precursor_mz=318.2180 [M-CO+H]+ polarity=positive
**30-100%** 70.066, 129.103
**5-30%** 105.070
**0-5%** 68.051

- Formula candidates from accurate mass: C19H27N3O3 (+1.1 ppm), C14H30F3N3OS (-1.5 ppm), C9H25F2N9O3 (+2.3 ppm); 26 CHNOPSFCl formulas within 10 ppm
- Which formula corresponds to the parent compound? C19H27N3O3
- Putative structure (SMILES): c1cc(C2(NC(=O)NC3CCCCNC3=O)CCCC2)ccc1OC
- Which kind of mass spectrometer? Bruker timsTOF Pro 2
- CE: 40 eV
- CCS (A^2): 177.7
